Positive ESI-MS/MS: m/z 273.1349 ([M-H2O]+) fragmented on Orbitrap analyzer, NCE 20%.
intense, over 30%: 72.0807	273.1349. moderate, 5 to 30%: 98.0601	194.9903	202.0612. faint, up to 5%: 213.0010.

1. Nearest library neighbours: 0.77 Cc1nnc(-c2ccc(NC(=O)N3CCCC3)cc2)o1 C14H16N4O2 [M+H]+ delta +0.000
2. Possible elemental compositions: C10H22N5O3P (0.0 ppm), C7H20F3N7S (+2.5 ppm), C16H21NO4 (-3.6 ppm); 9 CHNOPSFCl formulas within 5 ppm
3. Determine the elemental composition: C16H21NO4
